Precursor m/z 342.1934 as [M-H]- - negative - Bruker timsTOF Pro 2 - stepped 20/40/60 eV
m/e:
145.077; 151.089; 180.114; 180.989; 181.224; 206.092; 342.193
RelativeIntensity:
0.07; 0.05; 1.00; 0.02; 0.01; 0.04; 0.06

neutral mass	343.2008
candidate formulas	C14H30FNO7 (+0.1 ppm), C18H25N5O2 (-0.4 ppm), C9H27FN9O2P (-0.8 ppm), C15H29ClF3N3 (+1.4 ppm), C13H25F4N5O (+3.4 ppm); 27 CHNOPSFCl formulas within 10 ppm
formula	C18H25N5O2
smiles	CCc1n[nH]c(=O)c(CNC(=O)NCc2cc(C)nc(C)c2)c1CC
